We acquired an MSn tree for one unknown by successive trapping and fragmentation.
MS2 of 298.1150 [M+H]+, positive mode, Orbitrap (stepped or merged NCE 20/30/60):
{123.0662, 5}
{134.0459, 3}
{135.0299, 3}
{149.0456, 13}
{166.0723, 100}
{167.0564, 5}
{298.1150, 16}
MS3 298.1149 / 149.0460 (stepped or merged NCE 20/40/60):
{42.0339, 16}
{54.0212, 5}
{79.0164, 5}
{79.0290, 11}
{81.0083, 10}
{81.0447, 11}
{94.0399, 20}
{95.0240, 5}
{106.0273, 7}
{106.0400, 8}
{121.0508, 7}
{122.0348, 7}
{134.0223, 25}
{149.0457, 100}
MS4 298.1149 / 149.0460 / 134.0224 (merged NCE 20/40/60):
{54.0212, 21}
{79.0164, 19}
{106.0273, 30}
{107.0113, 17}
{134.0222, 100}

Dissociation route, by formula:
C11H16N5O5+, minus C5H11NO4 gives C6H5N4O+, minus CH3 gives C5H2N4O+
- So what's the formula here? C11H15N5O5
- Class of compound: Nucleosides, nucleotides, and analogues / Purine nucleosides
- Biosynthetic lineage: Carbohydrates / Nucleosides / Purine nucleos(t)ides
- Which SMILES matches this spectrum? COc1nc(N)c2ncn(C3OC(CO)C(O)C3O)c2n1
- Assigned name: Spongosine
- Organisms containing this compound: Vibrio harveyi
